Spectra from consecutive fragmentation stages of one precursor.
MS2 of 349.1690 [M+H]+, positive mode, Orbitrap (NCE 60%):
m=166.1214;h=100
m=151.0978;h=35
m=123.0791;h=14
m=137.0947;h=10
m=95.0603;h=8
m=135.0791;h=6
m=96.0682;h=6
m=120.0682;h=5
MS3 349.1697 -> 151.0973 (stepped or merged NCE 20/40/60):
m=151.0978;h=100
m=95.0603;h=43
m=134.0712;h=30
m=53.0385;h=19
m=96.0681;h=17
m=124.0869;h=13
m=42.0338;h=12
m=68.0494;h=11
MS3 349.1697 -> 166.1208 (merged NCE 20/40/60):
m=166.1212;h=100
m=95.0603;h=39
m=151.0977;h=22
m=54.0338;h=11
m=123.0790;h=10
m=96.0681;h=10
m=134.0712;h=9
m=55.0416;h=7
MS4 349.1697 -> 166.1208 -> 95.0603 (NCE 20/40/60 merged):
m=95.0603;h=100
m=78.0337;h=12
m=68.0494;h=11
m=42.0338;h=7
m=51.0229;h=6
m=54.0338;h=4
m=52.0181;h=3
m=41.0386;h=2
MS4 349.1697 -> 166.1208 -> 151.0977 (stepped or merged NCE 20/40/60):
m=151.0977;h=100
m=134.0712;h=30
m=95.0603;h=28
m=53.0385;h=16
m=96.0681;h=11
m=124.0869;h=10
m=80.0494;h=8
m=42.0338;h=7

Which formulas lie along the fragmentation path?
C17H25N4O2S+ -(C10H14O2S)-> C7H11N4+
C17H25N4O2S+ -(C9H11O2S)-> C8H14N4+ -(CH3)-> C7H11N4+
Which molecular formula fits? C17H24N4O2S. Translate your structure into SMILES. Cc1cc(C)c(S(=O)(=O)Nc2c(C)nc(N(C)C)nc2C)cc1C.
